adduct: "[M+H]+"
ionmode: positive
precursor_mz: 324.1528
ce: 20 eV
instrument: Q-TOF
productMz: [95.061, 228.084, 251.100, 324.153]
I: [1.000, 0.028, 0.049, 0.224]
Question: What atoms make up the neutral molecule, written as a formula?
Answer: C16H19F2N3O2
Question: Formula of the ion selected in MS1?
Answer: C16H20F2N3O2+
Question: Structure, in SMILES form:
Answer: C1(c2cccc(OC(F)F)c2)CN(Cc2ccnn2C)CCO1
Question: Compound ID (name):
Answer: 2-[3-(difluoromethoxy)phenyl]-4-[(1-methyl-1H-pyrazol-5-yl)methyl]morpholine
